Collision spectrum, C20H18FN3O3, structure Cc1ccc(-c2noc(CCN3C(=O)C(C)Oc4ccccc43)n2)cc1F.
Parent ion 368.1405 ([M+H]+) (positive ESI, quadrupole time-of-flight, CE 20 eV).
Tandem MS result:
mz,intensity,formula
368.1418,302,C20H19FN3O3+
218.0820,516,
205.0777,999,C11H10FN2O+
176.0711,481,C10H10NO2+
164.0712,231,
148.0762,145,C9H10NO+
